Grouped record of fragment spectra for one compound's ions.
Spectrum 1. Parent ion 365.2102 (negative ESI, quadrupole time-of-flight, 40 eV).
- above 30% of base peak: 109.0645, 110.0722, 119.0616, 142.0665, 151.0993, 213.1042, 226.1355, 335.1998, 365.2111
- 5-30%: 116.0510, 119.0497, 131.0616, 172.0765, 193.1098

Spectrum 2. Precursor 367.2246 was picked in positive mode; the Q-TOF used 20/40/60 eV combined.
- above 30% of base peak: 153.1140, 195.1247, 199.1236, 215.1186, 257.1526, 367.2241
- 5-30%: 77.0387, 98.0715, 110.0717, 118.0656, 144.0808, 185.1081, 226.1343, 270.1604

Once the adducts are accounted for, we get 366.2175 from 365.2102 as [M-H]-; 366.2173 from 367.2246 as [M+H]+.
{"formula": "C20H26N6O", "fragments": "from the [M-H]- precursor, 335.1998 C19H23N6-, 226.1355 C14H16N3-, 213.1042 C13H13N2O-, 142.0665 C10H8N-, 119.0616 C7H7N2-", "smiles": "CCc1nc(CN2CCOCC2c2c(C)nn(-c3ccccc3)c2C)n[nH]1"}
